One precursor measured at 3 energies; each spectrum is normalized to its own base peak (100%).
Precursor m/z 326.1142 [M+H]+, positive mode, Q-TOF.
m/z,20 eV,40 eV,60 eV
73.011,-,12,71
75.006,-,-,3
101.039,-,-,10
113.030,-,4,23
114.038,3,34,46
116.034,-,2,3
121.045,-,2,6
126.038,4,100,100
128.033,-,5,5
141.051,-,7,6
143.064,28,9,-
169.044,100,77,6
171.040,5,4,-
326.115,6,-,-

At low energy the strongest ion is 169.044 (C7H9N2OS+), but at high energy 126.038 (C6H8NS+) outgrows it.
Fragments	169.044 C7H9N2OS+, 143.064 C6H11N2S+, 126.038 C6H8NS+, 114.038 C5H8NS+, 113.030 C5H7NS+
Formula	C15H17F2N3OS
Smiles	Cc1cnc(CCNC(=O)NCCc2cc(F)cc(F)c2)s1
